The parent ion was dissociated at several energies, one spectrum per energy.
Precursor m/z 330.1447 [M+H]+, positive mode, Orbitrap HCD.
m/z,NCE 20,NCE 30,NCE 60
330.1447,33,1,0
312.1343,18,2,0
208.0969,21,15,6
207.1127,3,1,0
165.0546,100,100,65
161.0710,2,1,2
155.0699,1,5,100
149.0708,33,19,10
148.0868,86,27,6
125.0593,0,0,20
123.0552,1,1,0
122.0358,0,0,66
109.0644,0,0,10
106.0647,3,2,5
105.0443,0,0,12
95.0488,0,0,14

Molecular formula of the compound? C17H19N3O4
Please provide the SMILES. COc1cc(OC)cc(C(=O)NCCNC(=O)c2ccccn2)c1
Compound: N-{2-[(3,5-dimethoxybenzoyl)amino]ethyl}-2-pyridinecarboxamide
